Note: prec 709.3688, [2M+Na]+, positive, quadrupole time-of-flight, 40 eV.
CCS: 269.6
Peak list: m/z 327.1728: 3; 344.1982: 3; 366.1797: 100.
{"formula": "C19H25N3O3", "precursor_ion": "C38H50N6NaO6+", "fragments": "366.1797 C19H25N3NaO3+"}
